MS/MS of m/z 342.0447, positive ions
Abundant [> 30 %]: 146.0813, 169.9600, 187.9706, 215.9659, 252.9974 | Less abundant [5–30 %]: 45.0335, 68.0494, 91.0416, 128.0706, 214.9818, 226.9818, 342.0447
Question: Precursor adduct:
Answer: [M+H]+
Question: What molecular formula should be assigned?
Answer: C13H16BrN3O3
Question: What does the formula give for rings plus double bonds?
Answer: 7
Question: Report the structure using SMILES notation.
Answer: COCC(=O)NC1CN(C(=O)c2nc(C)ccc2Br)C1
Question: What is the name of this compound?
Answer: N-[1-(3-bromo-6-methylpyridine-2-carbonyl)azetidin-3-yl]-2-methoxyacetamide
Question: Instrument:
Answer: Orbitrap ID-X
Question: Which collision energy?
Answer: stepped or merged NCE 20/30/60
